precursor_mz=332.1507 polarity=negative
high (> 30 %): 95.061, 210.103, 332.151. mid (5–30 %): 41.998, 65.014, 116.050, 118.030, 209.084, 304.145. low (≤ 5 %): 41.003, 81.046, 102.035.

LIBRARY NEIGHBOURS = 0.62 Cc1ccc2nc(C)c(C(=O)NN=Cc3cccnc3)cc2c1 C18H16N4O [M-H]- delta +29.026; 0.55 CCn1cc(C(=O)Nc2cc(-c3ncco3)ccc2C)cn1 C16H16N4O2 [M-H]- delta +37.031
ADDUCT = [M-H]-
CANDIDATE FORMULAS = C13H26F3NO3S (-1.7 ppm), C19H19N5O (-3.0 ppm), C13H24ClN5O3 (+3.6 ppm), C11H21ClFN9 (-3.8 ppm), C13H24ClF4N3 (-4.5 ppm); 19 CHNOPSFCl formulas within 5 ppm
FORMULA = C19H19N5O
FRAGMENTS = 210.103 C13H12N3-; 118.030 C7H4NO-; 95.061 C5H7N2-
GROUPS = amide, benzene ring, pyridine, pyrazole
SMILES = Cc1cc(C)n(Cc2cccc(C(=O)NN=Cc3cccnc3)c2)n1
INSTRUMENT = Orbitrap ID-X, MSn scans merged into one pseudo-MS2
COLLISION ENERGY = stepped or merged NCE 20/40/45/60
